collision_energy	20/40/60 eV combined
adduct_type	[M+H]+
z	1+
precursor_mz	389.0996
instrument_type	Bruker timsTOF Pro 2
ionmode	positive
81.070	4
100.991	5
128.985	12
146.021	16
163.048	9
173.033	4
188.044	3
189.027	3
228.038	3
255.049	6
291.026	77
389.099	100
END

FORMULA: C16H16ClF3N4O2
SMILES: O=c1c(Cl)c(NC2CCC(O)CC2)cnn1-c1ccc(C(F)(F)F)cn1
